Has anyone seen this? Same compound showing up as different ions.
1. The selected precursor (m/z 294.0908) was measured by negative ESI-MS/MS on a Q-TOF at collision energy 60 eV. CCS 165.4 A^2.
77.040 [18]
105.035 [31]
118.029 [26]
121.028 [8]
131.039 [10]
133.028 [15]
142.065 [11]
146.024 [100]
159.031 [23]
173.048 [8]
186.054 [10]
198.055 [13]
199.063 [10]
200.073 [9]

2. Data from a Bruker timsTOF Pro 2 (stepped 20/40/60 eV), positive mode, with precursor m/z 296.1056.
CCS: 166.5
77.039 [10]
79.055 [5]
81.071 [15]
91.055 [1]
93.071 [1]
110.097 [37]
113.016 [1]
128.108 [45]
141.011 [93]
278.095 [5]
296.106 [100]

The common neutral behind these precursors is 295.0981 from 294.0908 as [M-H]-; 295.0983 from 296.1056 as [M+H]+.
Q: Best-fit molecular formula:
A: C15H18ClNO3
Q: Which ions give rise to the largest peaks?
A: from the [M-H]- precursor, 159.031 C9H5NO2-; 146.024 C8H4NO2-; 118.029 C7H4NO-; 105.035 C7H5O-; 77.040 C6H5-
Q: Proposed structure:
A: O=C(Cc1ccc(O)cc1Cl)N1CC2CCC(O)C2C1
Q: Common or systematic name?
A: 2-(2-chloro-4-hydroxyphenyl)-1-{4-hydroxy-octahydrocyclopenta[c]pyrrol-2-yl}ethan-1-one
